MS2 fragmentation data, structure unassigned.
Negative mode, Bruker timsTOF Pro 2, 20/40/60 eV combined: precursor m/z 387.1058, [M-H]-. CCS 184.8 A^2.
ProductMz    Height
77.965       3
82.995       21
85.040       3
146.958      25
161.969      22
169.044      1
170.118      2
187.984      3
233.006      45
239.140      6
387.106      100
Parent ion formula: C16H23N2O5S2-. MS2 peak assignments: 239.140 C12H19N2O3-; 233.006 C7H9N2O3S2-; 161.969 C4H4NO2S2-; 146.958 C4H3O2S2-; 82.995 C4H3S-. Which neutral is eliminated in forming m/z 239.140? C4H4O2S2. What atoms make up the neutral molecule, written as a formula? C16H24N2O5S2. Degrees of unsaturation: 6. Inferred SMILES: C1(C(=O)O)CCCCCCC1NC(=O)C(C)NS(=O)(=O)c1cccs1.
